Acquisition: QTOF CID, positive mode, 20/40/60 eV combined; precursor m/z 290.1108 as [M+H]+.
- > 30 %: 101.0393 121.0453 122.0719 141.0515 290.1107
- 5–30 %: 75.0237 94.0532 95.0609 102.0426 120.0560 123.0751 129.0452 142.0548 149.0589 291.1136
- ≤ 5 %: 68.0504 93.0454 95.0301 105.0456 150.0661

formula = C15H13F2N3O
smiles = CC(C(=O)N1Cc2cncnc2C1)c1ccc(F)cc1F
